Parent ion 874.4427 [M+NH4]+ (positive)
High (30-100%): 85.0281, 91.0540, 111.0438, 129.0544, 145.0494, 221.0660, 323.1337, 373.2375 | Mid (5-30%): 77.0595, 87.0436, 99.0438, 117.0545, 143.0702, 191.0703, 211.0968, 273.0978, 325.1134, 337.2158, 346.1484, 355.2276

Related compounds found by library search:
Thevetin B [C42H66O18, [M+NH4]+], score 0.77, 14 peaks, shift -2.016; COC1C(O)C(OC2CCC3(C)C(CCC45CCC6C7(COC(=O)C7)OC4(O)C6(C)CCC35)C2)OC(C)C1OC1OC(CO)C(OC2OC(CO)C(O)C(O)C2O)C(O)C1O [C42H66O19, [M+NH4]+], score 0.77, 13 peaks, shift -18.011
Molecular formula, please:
C42H64O18
MS2 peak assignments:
373.2375 C23H33O4+, 323.1337 C13H23O9+, 221.0660 C8H13O7+, 145.0494 C6H9O4+, 129.0544 C6H9O3+, 111.0438 C6H7O2+, 91.0540 C7H7+, 85.0281 C4H5O2+
Name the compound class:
Organic oxygen compounds > Organooxygen compounds > Carbohydrates and carbohydrate conjugates
Structural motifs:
lactone, alcohol, methoxy, glycoside
Top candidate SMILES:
C=C1C(C2=CC(=O)OC2)CCC2(O)C1CC1C2CCC2CC(OC3OC(C)C(OC4OC(COC5OC(CO)C(O)C(O)C5O)C(O)C(O)C4O)C(OC)C3O)CCC21C
Genus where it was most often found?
Thevetia
MS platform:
Orbitrap ID-X
CE:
20% (normalized)
